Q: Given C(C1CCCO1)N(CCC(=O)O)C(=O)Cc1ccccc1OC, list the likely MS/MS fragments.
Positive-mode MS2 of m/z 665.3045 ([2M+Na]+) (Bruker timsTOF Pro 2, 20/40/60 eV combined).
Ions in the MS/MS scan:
{"mz_array": [344.147,196.096,178.085],
 "intensity_array": [100,11,6]}
Collision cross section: 246.4
